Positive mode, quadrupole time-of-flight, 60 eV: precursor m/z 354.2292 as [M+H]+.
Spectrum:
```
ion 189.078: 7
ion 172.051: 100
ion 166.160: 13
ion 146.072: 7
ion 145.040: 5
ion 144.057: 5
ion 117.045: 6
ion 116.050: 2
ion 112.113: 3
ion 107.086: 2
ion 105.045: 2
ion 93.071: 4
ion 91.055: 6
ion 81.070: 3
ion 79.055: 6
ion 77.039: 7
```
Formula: C20H27N5O
Smiles: n1cc(C(=O)NC2CCC3(CC2)CCN(C)CC3)cn1-c1cccnc1
